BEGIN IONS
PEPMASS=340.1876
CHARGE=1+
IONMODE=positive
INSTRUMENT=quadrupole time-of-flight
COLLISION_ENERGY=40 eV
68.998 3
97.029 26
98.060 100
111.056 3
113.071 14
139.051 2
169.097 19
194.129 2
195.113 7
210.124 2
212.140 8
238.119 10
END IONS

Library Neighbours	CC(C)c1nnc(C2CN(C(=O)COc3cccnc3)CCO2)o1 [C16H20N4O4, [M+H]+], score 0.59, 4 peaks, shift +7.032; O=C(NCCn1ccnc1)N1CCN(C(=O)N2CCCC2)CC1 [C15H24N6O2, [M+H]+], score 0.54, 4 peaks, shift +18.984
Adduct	[M+H]+
Neutral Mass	339.1794
Candidate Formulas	C17H21N7O (-1.3 ppm), C16H25N3O5 (+2.7 ppm), C10H26N7O4P (+5.7 ppm), C21H25NO3 (-9.2 ppm), C14H24F3N3O3 (+9.9 ppm); 31 CHNOPSFCl formulas within 10 ppm
Formula	C16H25N3O5
Fragments	238.119 C11H16N3O3+; 169.097 C8H13N2O2+; 113.071 C5H9N2O+; 98.060 C5H8NO+; 97.029 C5H5O2+
Smiles	CCC(C(=O)OC)C(=O)N1CCN(C(=O)C(=O)N2CCCC2)CC1
